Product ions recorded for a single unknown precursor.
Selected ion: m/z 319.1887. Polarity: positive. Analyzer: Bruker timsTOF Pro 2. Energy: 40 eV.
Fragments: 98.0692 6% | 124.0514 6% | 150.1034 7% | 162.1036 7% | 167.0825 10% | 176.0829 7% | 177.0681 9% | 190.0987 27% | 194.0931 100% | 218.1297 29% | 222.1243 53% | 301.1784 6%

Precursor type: [M+H]+. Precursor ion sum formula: C15H23N6O2+. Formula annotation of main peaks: 301.1784 C15H21N6O+, 222.1243 C11H16N3O2+, 218.1297 C12H16N3O+, 194.0931 C9H12N3O2+, 190.0987 C10H12N3O+, 176.0829 C9H10N3O+, 162.1036 C9H12N3+, 150.1034 C8H12N3+. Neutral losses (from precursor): H2O (water) to 301.1784. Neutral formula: C15H22N6O2. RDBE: 8. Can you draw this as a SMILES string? CCOc1cc(N2CCCC(O)(Cc3nncn3C)C2)ncn1.
